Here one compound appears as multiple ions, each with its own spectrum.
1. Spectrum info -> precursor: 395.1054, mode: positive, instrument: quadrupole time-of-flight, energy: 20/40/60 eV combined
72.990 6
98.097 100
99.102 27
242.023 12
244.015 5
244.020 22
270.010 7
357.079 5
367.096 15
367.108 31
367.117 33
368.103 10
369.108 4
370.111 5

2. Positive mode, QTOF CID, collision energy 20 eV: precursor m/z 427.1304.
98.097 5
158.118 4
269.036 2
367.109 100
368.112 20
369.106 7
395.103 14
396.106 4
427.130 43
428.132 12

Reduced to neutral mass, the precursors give 426.1243 from 395.1054 as [M+H-CH3OH]+; 426.1231 from 427.1304 as [M+H]+.
Candidate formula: C20H21F3N2O3S. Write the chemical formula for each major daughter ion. from the [M+H]+ precursor, 395.103 C19H18F3N2O2S+; 369.106 C20H18FN2O2S+; 367.109 C18H18F3N2OS+; 158.118 C8H16NO2+; 98.097 C6H12N+. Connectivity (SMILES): COC(=O)C1(NC(=O)Cc2csc(-c3ccc(C(F)(F)F)cc3)n2)CCCCC1.
